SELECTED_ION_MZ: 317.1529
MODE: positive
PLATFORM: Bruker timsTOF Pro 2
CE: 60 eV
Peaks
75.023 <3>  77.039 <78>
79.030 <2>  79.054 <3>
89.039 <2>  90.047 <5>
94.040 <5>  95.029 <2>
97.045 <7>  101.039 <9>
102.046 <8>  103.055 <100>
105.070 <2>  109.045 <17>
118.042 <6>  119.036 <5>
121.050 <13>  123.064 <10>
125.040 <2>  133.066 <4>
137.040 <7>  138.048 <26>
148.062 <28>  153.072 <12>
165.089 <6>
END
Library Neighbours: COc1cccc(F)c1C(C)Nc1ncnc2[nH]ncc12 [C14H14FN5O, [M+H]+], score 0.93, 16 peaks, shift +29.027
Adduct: [M+H]+
Candidate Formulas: C12H26FO6P (+1.6 ppm), C15H17FN6O (+2.6 ppm), C15H25O5P (+5.3 ppm); 45 CHNOPSFCl formulas within 10 ppm
Formula: C15H17FN6O
Fragments: 153.072 C9H10FO+; 148.062 C6H6N5+; 109.045 C7H6F+; 103.055 C8H7+; 77.039 C6H5+
Groups: methoxy, benzene ring, pyrazole, pyrimidine, aryl fluoride
Smiles: COc1cccc(F)c1C(C)Nc1nc(N)c2cnn(C)c2n1
